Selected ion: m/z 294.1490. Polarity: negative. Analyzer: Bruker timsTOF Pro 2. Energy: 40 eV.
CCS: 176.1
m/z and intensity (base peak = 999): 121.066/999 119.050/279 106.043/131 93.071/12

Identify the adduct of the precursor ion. [M-H]-. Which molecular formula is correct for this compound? C19H21NO2. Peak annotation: 121.066 C8H9O-, 119.050 C8H7O-, 106.043 C7H6O-. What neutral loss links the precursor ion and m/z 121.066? C11H11NO. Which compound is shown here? 2-(3-hydroxyphenyl)-N-(1,2,3,4-tetrahydronaphthalen-1-yl)propanamide. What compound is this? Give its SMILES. CC(C(=O)NC1CCCc2ccccc21)c1cccc(O)c1.
